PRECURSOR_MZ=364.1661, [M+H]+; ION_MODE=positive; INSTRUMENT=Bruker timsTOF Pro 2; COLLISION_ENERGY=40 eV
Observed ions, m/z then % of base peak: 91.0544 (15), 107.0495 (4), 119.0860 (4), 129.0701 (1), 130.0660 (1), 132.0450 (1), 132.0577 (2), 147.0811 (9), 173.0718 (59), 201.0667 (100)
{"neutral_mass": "363.1583", "fragments": "201.0667 C11H9N2O2+, 173.0718 C10H9N2O+, 91.0544 C7H7+", "formula": "C21H21N3O3", "groups": "amide, benzene ring, pyrimidine", "smiles": "O=C(CCc1nc2ccccc2c(=O)[nH]1)N1CC(COc2ccccc2)C1"}
